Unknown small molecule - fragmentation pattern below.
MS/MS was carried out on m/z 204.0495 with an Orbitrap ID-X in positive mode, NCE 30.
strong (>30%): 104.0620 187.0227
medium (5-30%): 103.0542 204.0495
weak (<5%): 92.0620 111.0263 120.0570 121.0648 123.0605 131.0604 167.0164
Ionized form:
[M+H]+
What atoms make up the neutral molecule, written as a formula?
C8H10FNO2S
Proposed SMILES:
NCCc1ccc(S(=O)(=O)F)cc1
